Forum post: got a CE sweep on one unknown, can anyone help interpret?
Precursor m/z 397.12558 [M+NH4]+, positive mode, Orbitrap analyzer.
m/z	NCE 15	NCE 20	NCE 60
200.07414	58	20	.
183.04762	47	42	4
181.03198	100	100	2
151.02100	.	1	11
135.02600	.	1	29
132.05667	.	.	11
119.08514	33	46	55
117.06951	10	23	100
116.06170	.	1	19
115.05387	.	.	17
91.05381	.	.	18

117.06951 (C9H9+) becomes the base peak at high energy, while 181.03198 (C9H9O2S+) holds that role at low energy.
- Exercise: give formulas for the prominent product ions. 200.07414 C9H14NO2S+; 183.04762 C9H11O2S+; 181.03198 C9H9O2S+; 151.02100 C8H7OS+; 135.02600 C8H7S+; 119.08514 C9H11+; 117.06951 C9H9+; 116.06170 C9H8+
- Formula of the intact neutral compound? C18H21NO4S2
- Can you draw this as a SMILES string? Cc1ccc(CCS(=O)(=O)NC2CS(=O)(=O)Cc3ccccc32)cc1
